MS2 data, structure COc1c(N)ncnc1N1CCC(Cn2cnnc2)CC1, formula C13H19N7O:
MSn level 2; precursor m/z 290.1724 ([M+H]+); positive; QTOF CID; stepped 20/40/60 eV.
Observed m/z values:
ABUNDANT, >30%	221.141 [C11H17N4O+]
LESS ABUNDANT, 5-30%	111.044, 153.078 [C6H9N4O+], 177.078 [C8H9N4O+], 191.094 [C9H11N4O+], 206.117
LOW ABUNDANCE, <5%	137.047 [C5H5N4O+], 151.064, 152.070, 290.173 [C13H20N7O+]
